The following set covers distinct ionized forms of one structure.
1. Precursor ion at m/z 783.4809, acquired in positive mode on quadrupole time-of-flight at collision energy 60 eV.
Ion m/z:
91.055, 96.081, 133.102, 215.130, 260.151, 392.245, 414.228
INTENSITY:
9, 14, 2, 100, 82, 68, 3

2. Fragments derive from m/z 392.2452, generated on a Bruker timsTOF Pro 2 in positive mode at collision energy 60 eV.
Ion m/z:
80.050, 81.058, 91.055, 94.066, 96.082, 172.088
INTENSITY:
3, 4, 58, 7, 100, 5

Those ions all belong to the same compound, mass 391.2368 from 783.4809 as [2M+H]+, 391.2379 from 392.2452 as [M+H]+.
Give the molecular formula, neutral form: C23H29N5O
Determine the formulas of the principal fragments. from the [2M+H]+ precursor, 392.245 C23H30N5O+; 260.151 C13H18N5O+; 215.130 C12H15N4+; 96.081 C6H10N+; 91.055 C7H7+
Name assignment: N-(1-phenylbutyl)-2-(4-{[1,2,4]triazolo[4,3-a]pyridin-3-yl}piperidin-1-yl)acetamide
Enter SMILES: CCCC(NC(=O)CN1CCC(c2nnc3ccccn23)CC1)c1ccccc1
